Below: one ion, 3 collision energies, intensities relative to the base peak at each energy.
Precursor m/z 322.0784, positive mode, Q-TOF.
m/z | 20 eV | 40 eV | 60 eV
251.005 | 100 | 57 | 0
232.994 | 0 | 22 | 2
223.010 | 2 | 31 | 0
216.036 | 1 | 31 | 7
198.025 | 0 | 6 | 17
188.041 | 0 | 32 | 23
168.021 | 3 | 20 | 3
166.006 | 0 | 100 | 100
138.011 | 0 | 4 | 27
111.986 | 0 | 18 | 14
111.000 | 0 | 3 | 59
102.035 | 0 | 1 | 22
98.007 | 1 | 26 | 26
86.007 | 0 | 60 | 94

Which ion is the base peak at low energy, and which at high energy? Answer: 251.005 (C11H8ClN2OS+) and 166.006 (C8H5ClNO+), respectively.
Determine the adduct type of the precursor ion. [M+H]+. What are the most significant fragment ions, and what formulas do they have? 251.005 C11H8ClN2OS+, 232.994 C11H6ClN2S+, 223.010 C10H8ClN2S+, 198.025 C11H6N2S+, 188.041 C10H8N2S+, 168.021 C8H7ClNO+, 166.006 C8H5ClNO+, 138.011 C7H5ClN+. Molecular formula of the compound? C15H16ClN3OS. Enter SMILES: O=C(c1cc(Cl)ccc1NCc1nccs1)N1CCCC1.
